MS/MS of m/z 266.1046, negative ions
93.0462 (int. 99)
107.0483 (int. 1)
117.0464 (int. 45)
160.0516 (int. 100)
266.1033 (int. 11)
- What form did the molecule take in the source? [M-H]-
- Neutral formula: C14H13N5O
- Best-matching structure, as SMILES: O=C(c1cnn2ccccc12)N1CCc2nc[nH]c2C1
- Instrument: Bruker timsTOF Pro 2
- Collision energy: 20/40/60 eV combined
- Collision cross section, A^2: 161.6
